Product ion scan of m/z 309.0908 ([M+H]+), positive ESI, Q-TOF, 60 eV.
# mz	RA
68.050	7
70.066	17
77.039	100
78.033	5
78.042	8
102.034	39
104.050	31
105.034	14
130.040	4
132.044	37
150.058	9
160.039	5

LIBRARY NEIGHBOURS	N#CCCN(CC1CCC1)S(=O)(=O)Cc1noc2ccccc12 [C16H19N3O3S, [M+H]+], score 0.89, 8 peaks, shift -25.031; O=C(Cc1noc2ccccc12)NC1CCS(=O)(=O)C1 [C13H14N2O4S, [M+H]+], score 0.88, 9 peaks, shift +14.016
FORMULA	C14H16N2O4S
FRAGMENTS	132.044 C8H6NO+, 102.034 C7H4N+, 77.039 C6H5+
SMILES	CS(=O)(=O)C1CCN(C(=O)Cc2noc3ccccc23)C1
